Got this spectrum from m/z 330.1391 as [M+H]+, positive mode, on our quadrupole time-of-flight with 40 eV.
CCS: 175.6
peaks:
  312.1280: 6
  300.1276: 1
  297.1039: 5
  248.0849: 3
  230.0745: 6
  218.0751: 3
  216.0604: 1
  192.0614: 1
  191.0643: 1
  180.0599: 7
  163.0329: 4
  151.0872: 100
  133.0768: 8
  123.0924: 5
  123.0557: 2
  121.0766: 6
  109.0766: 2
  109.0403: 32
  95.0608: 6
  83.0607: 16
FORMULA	C16H19N5OS
SMILES	CCc1nc(NC2CCOC2c2nccn2C)c2ccsc2n1
